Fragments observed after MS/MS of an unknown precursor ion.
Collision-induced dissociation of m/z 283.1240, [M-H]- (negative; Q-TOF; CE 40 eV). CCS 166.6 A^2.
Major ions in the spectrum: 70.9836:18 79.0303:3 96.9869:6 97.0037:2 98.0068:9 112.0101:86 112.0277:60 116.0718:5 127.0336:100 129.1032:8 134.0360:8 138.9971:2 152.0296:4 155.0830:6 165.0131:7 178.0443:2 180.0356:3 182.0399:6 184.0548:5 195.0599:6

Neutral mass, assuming [M-H]-: 283.1240 + 1.0073 = 284.1313 Da.
Formula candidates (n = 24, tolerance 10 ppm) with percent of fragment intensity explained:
C9H21FN4O3S -2.0 ppm, 85%
C12H20N4O2S +2.0 ppm, 100%
C10H25N2O3PS -3.8 ppm, 85%
C10H22FN2O4P +4.1 ppm, 86%
We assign C12H20N4O2S, which fits the MS/MS peaks best (+2.0 ppm; RDBE = 5).
Here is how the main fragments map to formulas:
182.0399 C7H8N3OS-, loss of C5H11NO
165.0131 C7H5N2OS-, loss of C5H14N2O
129.1032 C6H13N2O-, loss of C6H6N2OS
127.0336 C5H7N2S-, loss of C7H12N2O2
112.0277 C4H4N2O2-, loss of C8H15N2S
112.0101 C4H4N2S-, loss of C8H15N2O2
98.0068 C4H4NS-, loss of C8H15N3O2
Likely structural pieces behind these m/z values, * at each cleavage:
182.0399 *C(*)NC(=O)c1c(C)nsc1NC
129.1032 *NC(C(=O)NC)C(C)C
127.0336 *c1c(C)nsc1NC
112.0277 *C(=O)NC(*)C(=O)NC
The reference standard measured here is N,3-dimethyl-2-{[3-methyl-5-(methylamino)-1,2-thiazol-4-yl]formamido}butanamide, C12H20N4O2S, CNC(=O)C(NC(=O)c1c(C)nsc1NC)C(C)C.
